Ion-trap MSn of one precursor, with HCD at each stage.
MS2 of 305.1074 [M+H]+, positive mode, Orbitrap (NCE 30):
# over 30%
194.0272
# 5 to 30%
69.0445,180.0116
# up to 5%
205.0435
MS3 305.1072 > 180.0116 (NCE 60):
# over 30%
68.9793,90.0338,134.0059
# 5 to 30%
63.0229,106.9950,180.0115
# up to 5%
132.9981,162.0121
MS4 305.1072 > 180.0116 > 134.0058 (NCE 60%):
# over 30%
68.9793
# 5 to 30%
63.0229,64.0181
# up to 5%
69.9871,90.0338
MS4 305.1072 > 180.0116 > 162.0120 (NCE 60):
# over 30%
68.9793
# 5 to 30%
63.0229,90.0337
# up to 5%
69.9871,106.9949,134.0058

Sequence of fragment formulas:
C14H17N4O2S+ -(C6H11N3)-> C8H6NO2S+ -(CH2O2)-> C7H4NS+
Question: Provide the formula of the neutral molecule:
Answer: C14H16N4O2S
Question: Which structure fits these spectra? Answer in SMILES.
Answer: COC(=O)c1cc2cc(CNCCn3ccnc3)sc2[nH]1
